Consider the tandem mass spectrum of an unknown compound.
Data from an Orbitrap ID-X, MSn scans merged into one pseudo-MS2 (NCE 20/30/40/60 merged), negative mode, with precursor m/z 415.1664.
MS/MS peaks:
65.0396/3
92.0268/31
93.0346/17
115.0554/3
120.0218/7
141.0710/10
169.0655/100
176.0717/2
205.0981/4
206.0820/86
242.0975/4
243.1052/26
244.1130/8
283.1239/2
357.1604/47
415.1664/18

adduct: [M-H]-
formula: C25H24N2O4
smiles: O=C(COc1ccc(-c2ccccc2)cc1)Nc1ccc(C(=O)N2CCOCC2)cc1
